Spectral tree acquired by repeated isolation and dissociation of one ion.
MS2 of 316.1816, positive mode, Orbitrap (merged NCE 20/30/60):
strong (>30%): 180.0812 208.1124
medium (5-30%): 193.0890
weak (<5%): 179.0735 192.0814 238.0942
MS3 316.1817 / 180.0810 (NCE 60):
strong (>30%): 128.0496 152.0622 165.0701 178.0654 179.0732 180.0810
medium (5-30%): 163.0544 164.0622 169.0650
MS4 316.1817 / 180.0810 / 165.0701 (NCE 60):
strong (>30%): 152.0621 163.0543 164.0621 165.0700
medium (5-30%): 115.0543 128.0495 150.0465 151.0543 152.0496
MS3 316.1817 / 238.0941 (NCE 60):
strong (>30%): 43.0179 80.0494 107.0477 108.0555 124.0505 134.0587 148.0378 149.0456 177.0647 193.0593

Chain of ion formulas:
C21H22N3+, minus C8H12N2 gives C13H10N+, minus HN gives C13H9+
Adduct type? [M+H]+
Which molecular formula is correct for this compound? C21H21N3
Chemical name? cmp-5
Structure, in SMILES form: c1ccc(CNCc2ccc3c(c2)c2ccccc2n3CC)nc1
